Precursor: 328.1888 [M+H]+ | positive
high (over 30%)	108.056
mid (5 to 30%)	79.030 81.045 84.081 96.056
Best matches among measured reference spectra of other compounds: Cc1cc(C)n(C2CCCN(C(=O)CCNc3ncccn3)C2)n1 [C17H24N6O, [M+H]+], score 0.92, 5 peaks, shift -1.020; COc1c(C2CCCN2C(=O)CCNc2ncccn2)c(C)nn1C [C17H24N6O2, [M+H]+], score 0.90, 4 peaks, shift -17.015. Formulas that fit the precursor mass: C13H30NO6P (+1.4 ppm), C16H21N7O (+2.3 ppm), C12H26FN3O6 (+2.9 ppm), C16H29N3S2 (+3.8 ppm); 31 CHNOPSFCl formulas within 10 ppm. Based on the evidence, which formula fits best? C16H21N7O. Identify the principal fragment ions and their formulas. 108.056 C5H6N3+; 96.056 C4H6N3+; 84.081 C5H10N+; 81.045 C4H5N2+; 79.030 C4H3N2+. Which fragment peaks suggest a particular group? 84.081 = tetrahydropyridinium (piperidine type). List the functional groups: amide, piperidine, pyrimidine. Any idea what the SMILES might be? O=C(CCNc1ncccn1)N1CCC(Nc2cccnn2)CC1. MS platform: Bruker timsTOF Pro 2. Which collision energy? 60 eV. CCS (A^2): 170.2.
